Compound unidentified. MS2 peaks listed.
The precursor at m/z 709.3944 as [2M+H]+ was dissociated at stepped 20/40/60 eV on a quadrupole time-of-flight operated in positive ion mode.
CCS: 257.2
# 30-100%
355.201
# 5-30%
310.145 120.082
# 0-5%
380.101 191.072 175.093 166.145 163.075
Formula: C21H26N2O3
Smiles: COc1ccc2c(c1)CC(C(=O)Nc1ccc(CCN(C)C)cc1)CO2
